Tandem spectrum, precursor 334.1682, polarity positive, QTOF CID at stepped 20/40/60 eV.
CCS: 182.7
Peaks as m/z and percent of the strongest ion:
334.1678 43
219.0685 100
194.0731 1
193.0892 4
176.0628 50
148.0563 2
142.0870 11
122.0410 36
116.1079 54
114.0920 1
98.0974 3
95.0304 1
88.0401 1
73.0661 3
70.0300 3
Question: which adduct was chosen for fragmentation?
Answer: [M+H]+
Question: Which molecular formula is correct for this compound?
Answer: C16H20FN5O2
Question: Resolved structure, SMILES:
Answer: CC1(C)CN(C(=O)NCc2nc(-c3ccc(F)cc3)n[nH]2)CCO1
